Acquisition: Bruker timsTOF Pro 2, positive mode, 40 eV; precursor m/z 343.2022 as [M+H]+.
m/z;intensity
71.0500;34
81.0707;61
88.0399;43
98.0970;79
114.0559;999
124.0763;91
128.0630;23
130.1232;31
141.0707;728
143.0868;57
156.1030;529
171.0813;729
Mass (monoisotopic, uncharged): 342.1943. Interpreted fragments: 171.0813 C12H11O+, 141.0707 C11H9+, 114.0559 C5H8NO2+. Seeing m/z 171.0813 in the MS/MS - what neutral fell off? C8H16N2O2. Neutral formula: C20H26N2O3. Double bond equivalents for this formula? 9. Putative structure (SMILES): c1(OC)ccc2ccccc2c1CNC(=O)N1CCC(OC)CC1C.
